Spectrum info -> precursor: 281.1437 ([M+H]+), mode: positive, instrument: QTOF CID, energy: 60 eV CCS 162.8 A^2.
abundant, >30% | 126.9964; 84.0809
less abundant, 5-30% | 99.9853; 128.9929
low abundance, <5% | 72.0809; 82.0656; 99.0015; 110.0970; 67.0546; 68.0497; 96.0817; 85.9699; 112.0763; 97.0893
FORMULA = C13H20N4OS
SMILES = O=C(Nc1nccs1)N1CCCC1CN1CCCC1
